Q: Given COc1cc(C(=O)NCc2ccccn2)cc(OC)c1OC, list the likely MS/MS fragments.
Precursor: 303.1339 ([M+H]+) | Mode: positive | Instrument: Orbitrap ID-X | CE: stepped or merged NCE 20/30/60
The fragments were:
79.054(59)
81.033(49)
95.049(39)
96.057(36)
109.065(40) C7H9O+
122.036(41) C7H6O2+
124.052(69) C7H8O2+
139.075(88) C8H11O2+
152.047(139) C8H8O3+
167.070(36) C9H11O3+
195.065(1000) C10H11O4+
303.133(157) C16H19N2O4+
